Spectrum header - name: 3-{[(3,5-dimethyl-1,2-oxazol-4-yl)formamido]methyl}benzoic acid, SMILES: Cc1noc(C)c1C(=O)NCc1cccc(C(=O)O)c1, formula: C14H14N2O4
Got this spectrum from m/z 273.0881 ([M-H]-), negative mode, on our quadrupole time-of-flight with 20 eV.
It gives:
273.0879 | 999 C14H13N2O4-
229.0980 | 354 C13H13N2O2-
211.0879 | 34 C13H11N2O-
172.0767 | 150
157.0520 | 30
148.0761 | 25
138.0435 | 203 C6H6N2O2-
132.0450 | 60 C8H6NO-
104.0501 | 170 C7H6N-
96.0452 | 575 C5H6NO-
94.0281 | 25 C5H4NO-
82.0291 | 25 C4H4NO-
